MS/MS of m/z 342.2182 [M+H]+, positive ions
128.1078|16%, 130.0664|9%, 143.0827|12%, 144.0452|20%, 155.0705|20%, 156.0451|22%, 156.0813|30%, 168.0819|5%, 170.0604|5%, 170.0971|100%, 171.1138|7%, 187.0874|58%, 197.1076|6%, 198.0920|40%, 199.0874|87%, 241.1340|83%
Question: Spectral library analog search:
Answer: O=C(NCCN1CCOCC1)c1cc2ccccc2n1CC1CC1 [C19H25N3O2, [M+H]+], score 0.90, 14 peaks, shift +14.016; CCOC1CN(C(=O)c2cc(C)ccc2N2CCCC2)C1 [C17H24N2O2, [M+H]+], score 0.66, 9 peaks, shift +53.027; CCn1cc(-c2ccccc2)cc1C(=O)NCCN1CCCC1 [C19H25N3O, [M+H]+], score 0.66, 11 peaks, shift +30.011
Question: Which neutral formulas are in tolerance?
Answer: C17H28FN3O3 (-1.6 ppm), C20H27N3O2 (+1.7 ppm), C18H32NO3P (-3.1 ppm), C13H32N3O5P (+8.7 ppm); 28 CHNOPSFCl formulas within 10 ppm
Question: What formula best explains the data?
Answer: C20H27N3O2
Question: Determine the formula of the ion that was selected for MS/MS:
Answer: C20H28N3O2+
Question: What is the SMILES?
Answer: O=C(NCCN1CCCOCC1)c1cc2ccccc2n1CC1CC1
Question: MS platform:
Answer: Bruker timsTOF Pro 2
Question: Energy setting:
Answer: 40 eV
Question: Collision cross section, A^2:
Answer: 185.1
